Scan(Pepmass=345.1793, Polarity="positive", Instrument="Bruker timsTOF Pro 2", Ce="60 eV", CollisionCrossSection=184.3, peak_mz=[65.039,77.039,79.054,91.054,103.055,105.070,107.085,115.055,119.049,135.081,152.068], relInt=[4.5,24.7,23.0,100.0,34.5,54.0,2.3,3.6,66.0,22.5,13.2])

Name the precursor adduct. [M+H]+
Predicted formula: C17H23F3N2O2
Key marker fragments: 91.054 = benzyl/tropylium; 77.039 = phenyl
SMILES: COCc1ccc(CNC2CCC(C(F)(F)F)N(C(C)=O)C2)cc1
Best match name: 1-[5-({[4-(methoxymethyl)phenyl]methyl}amino)-2-(trifluoromethyl)piperidin-1-yl]ethan-1-one
